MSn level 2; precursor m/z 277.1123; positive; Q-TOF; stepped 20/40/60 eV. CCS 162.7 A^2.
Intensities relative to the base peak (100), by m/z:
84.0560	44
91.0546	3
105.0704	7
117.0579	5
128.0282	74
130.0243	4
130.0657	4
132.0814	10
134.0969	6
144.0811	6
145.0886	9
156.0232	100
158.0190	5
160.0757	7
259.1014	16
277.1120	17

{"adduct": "[M+H]+", "formula": "C13H16N4OS", "neutral_losses": "H2O (water) to 259.1014", "smiles": "Cc1cccc(NC(=O)CSc2ncnn2C)c1C"}
